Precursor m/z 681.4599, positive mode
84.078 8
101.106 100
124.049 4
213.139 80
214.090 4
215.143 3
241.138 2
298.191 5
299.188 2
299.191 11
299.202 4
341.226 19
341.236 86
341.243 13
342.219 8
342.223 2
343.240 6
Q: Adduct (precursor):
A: [2M+H]+
Q: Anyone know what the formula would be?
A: C20H28N4O
Q: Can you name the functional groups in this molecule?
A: amide; tertiary amine; aniline nitrogen; nitrile; benzene ring; piperazine
Q: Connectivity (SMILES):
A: N#CC1CCCC(Nc2ccc(CC(=O)N3CCN(C)CC3)cc2)C1
Q: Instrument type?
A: Bruker timsTOF Pro 2
Q: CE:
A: 60 eV
Q: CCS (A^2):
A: 267.0
